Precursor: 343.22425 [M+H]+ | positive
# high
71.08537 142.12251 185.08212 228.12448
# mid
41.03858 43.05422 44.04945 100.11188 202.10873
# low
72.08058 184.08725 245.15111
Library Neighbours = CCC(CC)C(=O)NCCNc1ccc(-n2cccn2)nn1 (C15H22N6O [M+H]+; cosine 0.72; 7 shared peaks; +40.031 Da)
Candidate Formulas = C20H29F3O (-0.2 ppm), C18H26N6O (+0.5 ppm), C15H27FN6O2 (-2.9 ppm), C13H26F4N6 (+4.3 ppm), C17H30N2O5 (+4.4 ppm); 13 CHNOPSFCl formulas within 5 ppm
Formula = C18H26N6O
Groups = amide; pyridine
Smiles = CCC(CC)C(=O)NCCNc1ccc(Nc2cccc(C)n2)nn1
Instrument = Orbitrap ID-X
Collision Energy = 60% (normalized)
